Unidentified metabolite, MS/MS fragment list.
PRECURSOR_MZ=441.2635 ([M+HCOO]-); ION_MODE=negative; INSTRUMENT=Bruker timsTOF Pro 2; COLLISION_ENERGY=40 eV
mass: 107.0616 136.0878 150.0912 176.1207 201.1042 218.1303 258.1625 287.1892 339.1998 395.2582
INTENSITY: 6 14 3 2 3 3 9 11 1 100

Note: [M+HCOO]- assumed; M = 441.2635 - 44.9982 = 396.2653 Da.
Against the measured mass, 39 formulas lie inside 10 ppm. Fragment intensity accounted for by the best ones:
C20H37N4O2P -0.3 ppm, 99%
C19H33FN6O2 +1.0 ppm, 99%
C22H32N6O +3.9 ppm, 100%
C19H36N6OS -4.6 ppm, 100%
C24H33FN4 -9.2 ppm, 100%
Although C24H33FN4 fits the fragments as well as C22H32N6O does, the formula is C22H32N6O (+3.9 ppm, RDBE 10).
The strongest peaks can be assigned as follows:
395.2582 C22H31N6O-, loss of formic acid from the adduct (CH2O2)
287.1892 C16H23N4O-, loss of C7H10N2O2
258.1625 C15H20N3O-, loss of C8H13N3O2
136.0878 C7H10N3-, loss of C16H23N3O3
107.0616 C6H7N2-, loss of C17H26N4O3
The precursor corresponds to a C22H32N6O species with structure CCC(NC(=O)C1CCN(c2ccc(C)cn2)CC1)c1nnc2n1CCCCC2.
